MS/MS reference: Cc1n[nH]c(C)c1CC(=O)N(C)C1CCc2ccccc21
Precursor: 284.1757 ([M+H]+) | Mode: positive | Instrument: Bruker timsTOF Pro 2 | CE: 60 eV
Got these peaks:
strong (>30%): 91.054 109.076 115.055 117.070
medium (5-30%): 68.050 69.058
weak (<5%): 65.039 82.065 95.060 137.072
CCS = 175.4
